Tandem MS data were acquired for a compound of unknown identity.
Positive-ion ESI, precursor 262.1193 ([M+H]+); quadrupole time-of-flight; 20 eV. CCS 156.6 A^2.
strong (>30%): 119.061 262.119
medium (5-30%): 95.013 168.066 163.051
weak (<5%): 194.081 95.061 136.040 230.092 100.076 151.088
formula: C13H15N3O3
smiles: COC1CC(c2ncc[nH]2)N(C(=O)c2ccoc2)C1
